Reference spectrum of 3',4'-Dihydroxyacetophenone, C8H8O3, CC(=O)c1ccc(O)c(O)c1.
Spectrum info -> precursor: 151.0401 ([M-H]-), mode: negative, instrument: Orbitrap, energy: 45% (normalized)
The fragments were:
m/z 108.0215 h 1.000
m/z 109.0293 h 0.297
m/z 151.0400 h 0.154
m/z 111.0086 h 0.057
m/z 124.0164 h 0.051
m/z 136.0165 h 0.048
m/z 123.0086 h 0.036
